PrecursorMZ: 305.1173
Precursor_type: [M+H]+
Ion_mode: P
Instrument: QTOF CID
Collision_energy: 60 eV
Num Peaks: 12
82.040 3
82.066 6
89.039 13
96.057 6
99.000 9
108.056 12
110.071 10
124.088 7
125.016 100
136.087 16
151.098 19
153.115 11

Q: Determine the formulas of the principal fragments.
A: 151.098 C7H11N4+; 136.087 C7H10N3+; 125.016 C7H6Cl+
Q: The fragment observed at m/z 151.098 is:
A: C7H11N4+
Q: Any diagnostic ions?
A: 125.016 = chlorobenzyl
Q: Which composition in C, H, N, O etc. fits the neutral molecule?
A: C15H17ClN4O
Q: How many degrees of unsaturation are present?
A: 9
Q: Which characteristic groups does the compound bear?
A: amide, benzene ring, piperidine, aryl chloride
Q: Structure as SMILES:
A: O=C(Cc1ccc(Cl)cc1)N1CCC(c2nnc[nH]2)CC1
Q: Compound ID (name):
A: 2-(4-chlorophenyl)-1-[4-(4H-1,2,4-triazol-3-yl)piperidin-1-yl]ethan-1-one
